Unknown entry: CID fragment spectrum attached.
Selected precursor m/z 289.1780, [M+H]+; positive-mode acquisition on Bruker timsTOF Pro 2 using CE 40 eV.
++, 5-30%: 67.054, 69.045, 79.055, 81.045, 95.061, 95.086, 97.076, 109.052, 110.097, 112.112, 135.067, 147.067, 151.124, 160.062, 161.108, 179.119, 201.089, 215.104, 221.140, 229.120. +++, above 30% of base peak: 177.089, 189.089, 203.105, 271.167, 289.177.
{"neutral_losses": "H2O (water) to 271.167", "formula": "C14H20N6O", "smiles": "Nc1nc(N2CCCCC(CO)C2)cc(-n2cccn2)n1"}
